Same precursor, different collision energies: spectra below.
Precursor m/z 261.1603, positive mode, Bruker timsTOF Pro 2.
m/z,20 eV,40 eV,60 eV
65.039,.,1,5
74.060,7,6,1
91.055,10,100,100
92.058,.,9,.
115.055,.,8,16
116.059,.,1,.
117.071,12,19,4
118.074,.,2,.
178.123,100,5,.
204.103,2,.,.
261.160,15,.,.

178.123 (C11H16NO+) is most intense at low collision energy but is overtaken by 91.055 (C7H7+) at high collision energy.
1. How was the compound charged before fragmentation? [M+H]+
2. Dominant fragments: 178.123 C11H16NO+, 117.071 C9H9+, 115.055 C9H7+, 91.055 C7H7+
3. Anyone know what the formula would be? C15H20N2O2
4. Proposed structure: C=CCNC(=O)N1CCOC(Cc2ccccc2)C1
